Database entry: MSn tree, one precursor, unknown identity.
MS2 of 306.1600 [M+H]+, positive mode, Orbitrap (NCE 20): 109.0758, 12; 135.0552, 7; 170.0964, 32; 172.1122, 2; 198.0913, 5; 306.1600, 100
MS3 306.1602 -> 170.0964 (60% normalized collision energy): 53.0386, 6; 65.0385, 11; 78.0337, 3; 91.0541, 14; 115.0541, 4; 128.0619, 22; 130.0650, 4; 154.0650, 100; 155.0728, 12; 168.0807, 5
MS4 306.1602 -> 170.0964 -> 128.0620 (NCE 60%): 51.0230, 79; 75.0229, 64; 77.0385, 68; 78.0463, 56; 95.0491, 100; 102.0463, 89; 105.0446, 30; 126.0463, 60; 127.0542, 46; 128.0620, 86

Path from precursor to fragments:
C19H20N3O+ -(C7H8N2O)-> C12H12N+ -(C2H4N)-> C10H8+
formula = C19H19N3O
name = 2-[1-(4-METHYLPHENYL)-1H-PYRROL-2-YL]-N-[(PYRIDIN-4-YL)METHYL]ACETAMIDE
smiles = c1(C)ccc(-n2cccc2CC(=O)NCc2ccncc2)cc1
